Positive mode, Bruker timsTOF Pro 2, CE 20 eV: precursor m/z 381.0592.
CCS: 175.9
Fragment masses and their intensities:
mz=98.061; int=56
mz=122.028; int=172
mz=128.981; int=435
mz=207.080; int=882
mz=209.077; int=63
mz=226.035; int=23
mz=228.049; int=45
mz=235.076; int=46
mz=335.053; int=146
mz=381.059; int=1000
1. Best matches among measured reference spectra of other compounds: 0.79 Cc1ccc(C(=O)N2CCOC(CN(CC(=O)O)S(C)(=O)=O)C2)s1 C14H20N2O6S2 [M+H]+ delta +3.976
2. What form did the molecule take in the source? [M+H]+
3. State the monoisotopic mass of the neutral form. 380.0512
4. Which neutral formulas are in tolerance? C13H17FN2O6S2 (+1.9 ppm), C16H16F4O2S2 (-2.3 ppm), C19H13ClN4OS (+5.4 ppm), C11H21ClO10S (-6.5 ppm), C9H19ClFN4O5PS (+8.7 ppm); 195 CHNOPSFCl formulas within 10 ppm
5. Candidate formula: C13H17FN2O6S2
6. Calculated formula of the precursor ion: C13H18FN2O6S2+
7. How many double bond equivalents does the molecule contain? 6
8. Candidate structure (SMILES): CS(=O)(=O)N(CC(=O)O)CC1CN(C(=O)c2ccc(F)s2)CCO1
